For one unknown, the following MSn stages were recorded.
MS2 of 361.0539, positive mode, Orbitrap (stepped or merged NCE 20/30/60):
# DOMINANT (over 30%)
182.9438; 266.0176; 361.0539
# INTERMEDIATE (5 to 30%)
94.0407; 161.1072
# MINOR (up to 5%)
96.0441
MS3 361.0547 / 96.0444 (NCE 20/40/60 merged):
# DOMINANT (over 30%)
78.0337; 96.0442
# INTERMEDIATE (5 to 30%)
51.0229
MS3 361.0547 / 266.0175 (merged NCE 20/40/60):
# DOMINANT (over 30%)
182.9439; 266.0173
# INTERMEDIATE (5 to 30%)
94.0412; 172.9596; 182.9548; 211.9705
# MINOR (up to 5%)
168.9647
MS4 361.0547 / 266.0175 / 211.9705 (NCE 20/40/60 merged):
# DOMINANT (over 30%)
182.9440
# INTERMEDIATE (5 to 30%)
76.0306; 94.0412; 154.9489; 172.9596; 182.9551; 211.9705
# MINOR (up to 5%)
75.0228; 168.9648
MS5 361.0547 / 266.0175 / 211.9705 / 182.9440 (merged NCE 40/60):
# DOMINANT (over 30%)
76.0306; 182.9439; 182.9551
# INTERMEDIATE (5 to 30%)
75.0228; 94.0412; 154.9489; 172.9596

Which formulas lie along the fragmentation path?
C17H18BrN2O2+, minus C12H12BrNO gives C5H6NO+
C17H18BrN2O2+, minus C5H5NO gives C12H13BrNO+, minus C4H6 gives C8H7BrNO+, minus CH3N gives C7H4BrO+
Precursor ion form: [M+H]+
Determine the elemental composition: C17H17BrN2O2
Assigned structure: O=C(c1ccccc1Br)N1CCC(COc2ccccn2)C1
